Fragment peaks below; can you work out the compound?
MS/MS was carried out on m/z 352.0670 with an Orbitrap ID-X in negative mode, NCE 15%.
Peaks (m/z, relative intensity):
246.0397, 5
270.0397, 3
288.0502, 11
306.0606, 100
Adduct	[M+HCOO]-
Neutral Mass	307.0692
Precursor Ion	C15H14NO9-
Fragments	306.0606 C14H12NO7-; 288.0502 C14H10NO6-; 246.0397 C12H8NO5-
Neutral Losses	CH2O2 (formic acid from the adduct) to 306.0606
Formula	C14H13NO7
Rdbe	9
Class	Quinolines and derivatives / Benzoquinolines
Np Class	Alkaloids > Tyrosine alkaloids
Groups	lactam; phenol; alcohol; benzene ring
Name	Narciclasine
Smiles	c12c(cc3c(c1O)OCO3)C1=CC(O)C(O)C(O)C1NC2=O
Reported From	Hymenocallis littoralis, Lycoris sanguinea, Lycoris radiata, Lycoris longituba and others
